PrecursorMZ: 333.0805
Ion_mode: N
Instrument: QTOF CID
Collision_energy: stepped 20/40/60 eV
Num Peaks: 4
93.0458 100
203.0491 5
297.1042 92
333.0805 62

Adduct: [M+Cl]-
Neutral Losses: ClH (hydrogen chloride) to 297.1042
Formula: C12H18N4O3S
Smiles: CS(=O)(=O)N1CCC(NC(=O)Nc2ccncc2)CC1
